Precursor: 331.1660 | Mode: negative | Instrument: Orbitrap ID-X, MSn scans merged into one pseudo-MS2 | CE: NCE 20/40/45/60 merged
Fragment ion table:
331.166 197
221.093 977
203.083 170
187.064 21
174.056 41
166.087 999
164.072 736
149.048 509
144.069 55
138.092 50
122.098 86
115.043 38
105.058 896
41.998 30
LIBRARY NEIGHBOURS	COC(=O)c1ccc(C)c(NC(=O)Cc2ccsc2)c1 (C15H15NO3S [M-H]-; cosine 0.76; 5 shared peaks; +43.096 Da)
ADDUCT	[M-H]-
NEUTRAL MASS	332.1736
FORMULA	C18H24N2O4
SMILES	COC(=O)c1ccc(NC(=O)CNC(=O)C2CCCCC2)c(C)c1
